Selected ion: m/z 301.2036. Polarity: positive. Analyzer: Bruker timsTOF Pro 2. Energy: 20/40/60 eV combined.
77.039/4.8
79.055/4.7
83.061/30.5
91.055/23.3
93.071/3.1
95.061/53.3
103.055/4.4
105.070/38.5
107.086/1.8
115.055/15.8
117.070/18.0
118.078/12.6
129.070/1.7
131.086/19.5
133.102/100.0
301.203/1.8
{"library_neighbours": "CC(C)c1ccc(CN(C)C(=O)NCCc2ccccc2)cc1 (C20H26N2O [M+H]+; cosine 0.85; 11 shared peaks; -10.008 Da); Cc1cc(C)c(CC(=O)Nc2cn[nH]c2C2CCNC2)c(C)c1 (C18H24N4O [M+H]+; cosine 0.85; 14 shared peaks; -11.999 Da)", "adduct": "[M+H]+", "neutral_mass": "300.1950", "candidate_formulas": "C14H25FN4O2 (+0.6 ppm), C15H29N2O2P (-1.1 ppm), C11H26F2N4O3 (-3.2 ppm), C17H24N4O (+4.4 ppm), C14H28N4OS (-6.9 ppm); 11 CHNOPSFCl formulas within 10 ppm", "formula": "C17H24N4O", "fragments": "133.102 C10H13+; 105.070 C8H9+; 95.061 C5H7N2+", "diagnostic_ions": "91.055 = benzyl/tropylium; 77.039 = phenyl", "smiles": "Cc1cc(C)cc(C(C)NC(=O)N(C)Cc2cnn(C)c2)c1"}
